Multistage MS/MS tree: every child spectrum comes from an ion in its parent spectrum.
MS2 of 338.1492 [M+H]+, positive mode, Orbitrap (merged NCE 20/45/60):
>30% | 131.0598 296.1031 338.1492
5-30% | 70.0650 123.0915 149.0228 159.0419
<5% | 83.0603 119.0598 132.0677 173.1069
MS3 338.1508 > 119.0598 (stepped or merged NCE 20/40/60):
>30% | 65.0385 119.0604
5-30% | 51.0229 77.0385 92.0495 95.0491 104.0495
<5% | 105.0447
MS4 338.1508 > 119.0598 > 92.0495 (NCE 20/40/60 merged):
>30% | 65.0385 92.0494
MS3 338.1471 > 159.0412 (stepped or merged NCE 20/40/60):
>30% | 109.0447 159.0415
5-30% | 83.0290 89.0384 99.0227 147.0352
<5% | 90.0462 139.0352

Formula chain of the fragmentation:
C19H20N3O3+ -(C12H13NO3)-> C7H7N2+ -(CHN)-> C6H6N+
Deduce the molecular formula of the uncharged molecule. C19H19N3O3. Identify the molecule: N-{[1-(PROPAN-2-YL)-1H-1,3-BENZODIAZOL-5-YL]METHYL}-2H-1,3-BENZODIOXOLE-5-CARBOXAMIDE. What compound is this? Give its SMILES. CC(C)n1cnc2cc(CNC(=O)c3ccc4c(c3)OCO4)ccc21.
